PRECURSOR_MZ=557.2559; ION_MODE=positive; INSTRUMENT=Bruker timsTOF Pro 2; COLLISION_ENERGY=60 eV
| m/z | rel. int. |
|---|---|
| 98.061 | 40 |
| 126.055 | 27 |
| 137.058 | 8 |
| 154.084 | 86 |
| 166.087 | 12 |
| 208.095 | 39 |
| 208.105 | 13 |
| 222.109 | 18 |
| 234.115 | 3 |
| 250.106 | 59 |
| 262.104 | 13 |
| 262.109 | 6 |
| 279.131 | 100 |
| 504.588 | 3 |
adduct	[2M+H]+
formula	C12H17F3N2O2
rdbe	4
groups	amide, lactam, piperidine, trifluoromethyl
smiles	FC(F)(F)C1CCCN(C(=O)C2CCC(=O)NC2)C1
